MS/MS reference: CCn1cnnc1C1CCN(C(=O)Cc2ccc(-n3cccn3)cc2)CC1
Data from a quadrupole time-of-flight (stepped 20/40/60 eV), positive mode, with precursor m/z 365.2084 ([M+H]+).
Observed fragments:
82.0661 / 4
98.0719 / 4
128.0617 / 3
130.0660 / 3
136.0878 / 4
151.0987 / 2
153.1142 / 4
157.0768 / 23
164.1191 / 6
179.1297 / 3
181.1456 / 46
250.1346 / 3
347.1984 / 6
365.2101 / 100
CCS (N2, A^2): 181.3
